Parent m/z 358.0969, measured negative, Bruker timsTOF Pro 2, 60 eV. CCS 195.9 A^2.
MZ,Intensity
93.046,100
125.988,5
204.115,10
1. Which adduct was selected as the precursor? [M-H]-
2. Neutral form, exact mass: 359.1037
3. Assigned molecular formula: C18H18ClN3O3
4. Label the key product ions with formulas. 204.115 C11H14N3O-, 93.046 C5H5N2-
5. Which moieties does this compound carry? amide; phenol; benzene ring; pyridine; piperidine; aryl chloride
6. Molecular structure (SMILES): O=C(Nc1ccccn1)C1CCN(C(=O)c2ccc(O)c(Cl)c2)CC1
